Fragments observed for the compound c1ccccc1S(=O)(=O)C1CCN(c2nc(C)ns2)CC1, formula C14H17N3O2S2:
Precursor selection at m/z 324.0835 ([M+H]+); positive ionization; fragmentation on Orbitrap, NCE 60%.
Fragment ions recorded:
55.0539|6 C4H7+, 74.0055|5, 80.0490|4 C5H6N+, 81.0569|5 C5H7N+, 82.0647|8 C5H8N+
83.0725|6 C5H9N+, 87.0007|9 C2H3N2S+, 103.0320|9, 109.0756|8, 114.0243|4
114.0368|21, 127.0320|9 C5H7N2S+, 128.0272|100 C4H6N3S+, 141.0477|13 C6H9N2S+, 154.0429|6 C6H8N3S+
182.0744|20 C8H12N3S+
